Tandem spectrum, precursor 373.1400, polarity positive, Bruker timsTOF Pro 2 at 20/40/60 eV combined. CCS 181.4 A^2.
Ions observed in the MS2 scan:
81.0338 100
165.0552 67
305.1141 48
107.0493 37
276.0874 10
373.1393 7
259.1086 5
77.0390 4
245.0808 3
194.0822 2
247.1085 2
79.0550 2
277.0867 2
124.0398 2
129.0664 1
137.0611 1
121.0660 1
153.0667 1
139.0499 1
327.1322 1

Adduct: [M+H]+
Formula: C19H20N2O6
Smiles: O=C(O)COc1cccc(CNC(=O)C2CC(=O)N(Cc3ccco3)C2)c1
